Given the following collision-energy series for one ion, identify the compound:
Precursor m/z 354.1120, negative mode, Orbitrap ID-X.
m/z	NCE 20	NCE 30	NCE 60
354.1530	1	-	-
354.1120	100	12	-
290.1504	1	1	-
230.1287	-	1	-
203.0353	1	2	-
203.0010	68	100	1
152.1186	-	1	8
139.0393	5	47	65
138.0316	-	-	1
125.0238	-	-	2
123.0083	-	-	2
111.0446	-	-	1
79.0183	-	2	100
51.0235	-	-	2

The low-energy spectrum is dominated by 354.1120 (C15H20N3O5S-), the high-energy spectrum by 79.0183 (C5H3O-).
{"adduct": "[M-H]-", "fragments": "203.0010 C7H7O5S-, 79.0183 C5H3O-", "formula": "C15H21N3O5S", "smiles": "n1[nH]c(C(C)CCC)cc1NS(=O)(=O)c1cc(C(=O)OC)oc1C"}
